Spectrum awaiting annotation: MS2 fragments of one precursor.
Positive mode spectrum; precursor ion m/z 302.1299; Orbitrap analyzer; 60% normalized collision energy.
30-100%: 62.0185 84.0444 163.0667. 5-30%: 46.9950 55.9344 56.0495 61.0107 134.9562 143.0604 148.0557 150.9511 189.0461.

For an [M+H]+ ion, the uncharged species has mass 302.1299 - 1.0073 = 301.1226 Da.
Entry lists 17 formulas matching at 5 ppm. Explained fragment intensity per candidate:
C16H16FN3O2 -0.1 ppm, 71%
C7H18F2N7O2P -0.5 ppm, 71%
C8H18ClF2N7O -1.1 ppm, 68%
Candidate C16H16FN3O2 preferred (-0.1 ppm, RDBE 10); candidates such as C7H18F2N7O2P achieve the same coverage only with more heteroatom kinds.
Annotated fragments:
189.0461 C10H6FN2O+, loss of C6H11NO
163.0667 C9H8FN2+, loss of C7H9NO2
148.0557 C9H7FN+, loss of C7H10N2O2
84.0444 C4H6NO+, loss of C12H11FN2O
56.0495 C3H6N+, loss of C13H11FN2O2
Fragment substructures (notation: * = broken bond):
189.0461 *C(=O)Nc1cnc2c(F)cccc2c1
163.0667 *Nc1cnc2c(F)cccc2c1
148.0557 *c1cnc2c(F)cccc2c1
84.0444 *C1CCC(=O)N1
Hence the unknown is CC(C(=O)Nc1cnc2c(F)cccc2c1)C1CCC(=O)N1, corresponding to C16H16FN3O2.
